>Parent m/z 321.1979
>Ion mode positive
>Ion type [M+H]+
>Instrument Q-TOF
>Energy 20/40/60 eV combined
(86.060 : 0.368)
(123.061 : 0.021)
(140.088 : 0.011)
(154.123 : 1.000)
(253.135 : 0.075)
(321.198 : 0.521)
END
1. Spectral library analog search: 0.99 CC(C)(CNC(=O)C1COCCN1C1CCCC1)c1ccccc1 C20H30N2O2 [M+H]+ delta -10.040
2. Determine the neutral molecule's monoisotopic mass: 320.1900
3. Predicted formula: C18H25FN2O2
4. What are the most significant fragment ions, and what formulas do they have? 253.135 C13H18FN2O2+, 154.123 C9H16NO+, 86.060 C4H8NO+
5. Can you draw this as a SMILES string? O=C(NCCc1cccc(F)c1)C1COCCN1C1CCCC1
